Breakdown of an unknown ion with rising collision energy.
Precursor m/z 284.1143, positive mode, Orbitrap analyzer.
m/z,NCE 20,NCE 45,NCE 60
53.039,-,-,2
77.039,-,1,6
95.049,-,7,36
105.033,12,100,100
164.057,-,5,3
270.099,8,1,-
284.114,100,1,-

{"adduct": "[M+H]+", "formula": "C14H13N5O2", "name": "2-(methoxymethyl)-5-(5-phenyl-1,2,4-oxadiazol-3-yl)pyrimidin-4-amine", "smiles": "COCc1ncc(-c2noc(-c3ccccc3)n2)c(N)n1"}
